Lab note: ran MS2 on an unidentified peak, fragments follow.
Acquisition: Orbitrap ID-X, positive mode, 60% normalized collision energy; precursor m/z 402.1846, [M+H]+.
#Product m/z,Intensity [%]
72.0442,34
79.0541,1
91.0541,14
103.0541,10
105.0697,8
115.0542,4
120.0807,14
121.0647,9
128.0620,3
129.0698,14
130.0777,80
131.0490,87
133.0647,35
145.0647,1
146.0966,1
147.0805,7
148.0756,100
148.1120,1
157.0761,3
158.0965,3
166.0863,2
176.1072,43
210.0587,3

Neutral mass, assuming [M+H]+: 402.1846 - 1.0073 = 401.1773 Da.
Mass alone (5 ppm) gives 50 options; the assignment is C21H27N3O3S, error 0.0 ppm, RDBE 10.
What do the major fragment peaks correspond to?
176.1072 C11H14NO+, loss of C10H14N2O2S
148.0756 C9H10NO+, loss of C12H18N2O2S
133.0647 C9H9O+, loss of C12H19N3O2S
131.0490 C9H7O+, loss of C12H21N3O2S
130.0777 C10H10+, loss of C11H18N3O3S
129.0698 C10H9+, loss of C11H19N3O3S
120.0807 C8H10N+, loss of C13H18N2O3S
91.0541 C7H7+, loss of C14H21N3O3S; benzyl/tropylium
72.0442 C3H6NO+, loss of C18H22N2O2S
The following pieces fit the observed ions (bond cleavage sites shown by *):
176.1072 *CCc1cccc(C(=O)N(C)C)c1
148.0756 *c1cccc(C(=O)N(C)C)c1
133.0647 *CCc1cccc(C(*)=O)c1
131.0490 *CCc1cccc(C(*)=O)c1
These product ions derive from CN(C)C(=O)c1cccc(CCNC2CCCc3ccc(S(N)(=O)=O)cc32)c1, molecular formula C21H27N3O3S.
Stereo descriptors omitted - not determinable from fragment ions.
